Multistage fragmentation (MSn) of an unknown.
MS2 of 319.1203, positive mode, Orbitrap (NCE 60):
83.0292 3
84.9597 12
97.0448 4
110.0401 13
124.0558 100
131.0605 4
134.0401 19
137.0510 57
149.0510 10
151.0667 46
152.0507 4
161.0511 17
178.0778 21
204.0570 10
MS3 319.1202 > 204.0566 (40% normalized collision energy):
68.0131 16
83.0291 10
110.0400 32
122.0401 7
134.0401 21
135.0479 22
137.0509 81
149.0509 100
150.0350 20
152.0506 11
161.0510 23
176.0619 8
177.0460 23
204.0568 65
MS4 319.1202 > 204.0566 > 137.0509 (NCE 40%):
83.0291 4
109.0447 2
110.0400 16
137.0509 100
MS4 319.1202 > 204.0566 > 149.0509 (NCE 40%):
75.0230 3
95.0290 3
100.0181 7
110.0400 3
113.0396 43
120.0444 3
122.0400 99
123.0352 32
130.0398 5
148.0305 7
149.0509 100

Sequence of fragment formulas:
C15H16FN4O3+ -(C5H9NO2)-> C10H7FN3O+ -(C2HNO)-> C8H6FN2+
Note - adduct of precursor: [M+H]+. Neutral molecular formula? C15H15FN4O3. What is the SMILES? O=C(Nc1ccnn1-c1ccc(F)cc1)NC1CC(C(=O)O)C1.
